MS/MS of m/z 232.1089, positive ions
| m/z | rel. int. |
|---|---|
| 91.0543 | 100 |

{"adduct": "[M+H]+", "neutral_mass": "231.1008", "formula": "C12H13N3O2", "class": "Benzenoids > Benzene and substituted derivatives", "groups": "amide, benzene ring", "smiles": "Cc1cc(C(=O)NNCc2ccccc2)no1", "name": "isocarboxazid", "instrument": "Orbitrap ID-X", "collision_energy": "NCE 20%"}
